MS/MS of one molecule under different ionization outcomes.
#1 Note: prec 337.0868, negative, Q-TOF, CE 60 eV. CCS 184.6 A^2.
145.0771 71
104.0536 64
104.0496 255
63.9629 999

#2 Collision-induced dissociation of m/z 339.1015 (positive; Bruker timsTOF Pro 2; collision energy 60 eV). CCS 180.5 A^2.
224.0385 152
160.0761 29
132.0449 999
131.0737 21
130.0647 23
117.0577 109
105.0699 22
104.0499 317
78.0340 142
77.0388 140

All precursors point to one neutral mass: 338.0941 from 337.0868 as [M-H]-, 338.0942 from 339.1015 as [M+H]+.
Molecular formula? C15H18N2O5S. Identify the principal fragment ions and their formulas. from the [M-H]- precursor, 145.0771 C9H9N2-, 104.0496 C7H6N-, 63.9629 O2S-. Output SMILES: O=C(O)C1CCCN1C(=O)c1ccc(N2CCCS2(=O)=O)cc1.
